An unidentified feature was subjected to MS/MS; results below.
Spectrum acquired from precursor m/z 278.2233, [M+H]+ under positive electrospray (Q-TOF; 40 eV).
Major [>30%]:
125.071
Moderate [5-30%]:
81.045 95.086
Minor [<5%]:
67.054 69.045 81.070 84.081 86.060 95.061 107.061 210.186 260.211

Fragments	125.071 C6H9N2O+; 95.086 C7H11+; 81.045 C4H5N2+
Formula	C16H27N3O
Groups	alcohol; tertiary amine; pyrrolidine; pyrazole
Smiles	OC(CN1CCCC1C1CCCCC1)Cn1cccn1
